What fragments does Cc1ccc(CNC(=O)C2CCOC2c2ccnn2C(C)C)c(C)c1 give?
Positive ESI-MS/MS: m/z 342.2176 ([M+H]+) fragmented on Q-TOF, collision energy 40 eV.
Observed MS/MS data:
119.086	100% "C9H11+"
121.077	24% "C7H9N2+"
139.088	6% "C7H11N2O+"
91.055	6% "C7H7+"
165.067	3% "C8H9N2O2+"
94.066	3% "C6H8N+"
117.071	2% "C9H9+"
Collision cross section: 188.5
